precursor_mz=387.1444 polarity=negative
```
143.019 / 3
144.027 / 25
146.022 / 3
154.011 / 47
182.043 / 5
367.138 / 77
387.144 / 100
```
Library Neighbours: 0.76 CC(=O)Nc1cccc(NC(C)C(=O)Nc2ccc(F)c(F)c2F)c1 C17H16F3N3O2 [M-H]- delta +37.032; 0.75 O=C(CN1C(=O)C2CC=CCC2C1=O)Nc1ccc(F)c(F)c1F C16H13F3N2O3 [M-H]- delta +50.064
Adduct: [M-H]-
Candidate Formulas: C20H19F3N4O (+1.5 ppm), C10H20F4N10S (-3.2 ppm), C16H28Cl2F2N2O2 (+5.4 ppm), C17H25F5O2S (+5.5 ppm); 117 CHNOPSFCl formulas within 10 ppm
Formula: C20H19F3N4O
Neutral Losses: FH (hydrogen fluoride) to 367.138
Smiles: Cc1nn(-c2ccccc2)c(C)c1NC(C)C(=O)Nc1ccc(F)c(F)c1F
Instrument: Bruker timsTOF Pro 2
Collision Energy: 20 eV
Ccs: 194.4
